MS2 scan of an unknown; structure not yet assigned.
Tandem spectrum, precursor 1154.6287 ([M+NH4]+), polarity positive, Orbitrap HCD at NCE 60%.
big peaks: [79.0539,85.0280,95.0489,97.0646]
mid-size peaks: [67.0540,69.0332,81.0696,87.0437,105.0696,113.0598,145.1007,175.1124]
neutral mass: 1136.5979
precursor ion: C55H96NO24+
formula: C55H92O24
rdbe: 10
class: Lipids and lipid-like molecules > Steroids and steroid derivatives > Steroidal glycosides
np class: Terpenoids > Steroids
groups: alcohol; methoxy; glycoside; steroid-type tetracycle
smiles: COC1CC(OC2CCC3(C)C(=CCC4(O)C3C(O)C(O)C3(C)C(C(C)O)CCC43O)C2)OC(C)C1OC1CC(OC)C(OC2CC(OC)C(OC3OC(C)C(OC4OC(CO)C(O)C(O)C4O)C(OC)C3O)C(C)O2)C(C)O1
